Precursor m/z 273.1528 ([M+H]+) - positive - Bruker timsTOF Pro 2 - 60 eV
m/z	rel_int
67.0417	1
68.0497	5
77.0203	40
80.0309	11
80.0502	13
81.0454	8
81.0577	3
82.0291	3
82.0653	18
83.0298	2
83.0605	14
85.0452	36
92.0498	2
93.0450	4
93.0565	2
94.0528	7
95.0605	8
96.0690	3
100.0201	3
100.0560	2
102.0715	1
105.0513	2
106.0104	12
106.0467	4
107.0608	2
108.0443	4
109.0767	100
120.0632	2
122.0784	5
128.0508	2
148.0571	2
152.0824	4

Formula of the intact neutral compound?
C12H18F2N4O
SMILES:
Cn1cc(CCNC(=O)N2CCCC2C(F)F)cn1
